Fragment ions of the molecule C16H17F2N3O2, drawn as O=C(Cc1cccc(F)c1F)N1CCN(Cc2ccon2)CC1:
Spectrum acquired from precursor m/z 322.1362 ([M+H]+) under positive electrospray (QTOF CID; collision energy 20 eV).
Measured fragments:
{322.137, 100.0}(C16H18F2N3O2+)  {168.114, 97.4}(C8H14N3O+)  {253.115, 46.2}(C13H15F2N2O+)  {279.094, 15.2}(C14H13F2N2O2+)  {99.092, 8.3}(C5H11N2+)  {198.072, 5.7}(C10H10F2NO+)  {224.089, 4.7}(C12H12F2NO+)  {127.036, 3.3}(C7H5F2+)
Collision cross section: 173.2
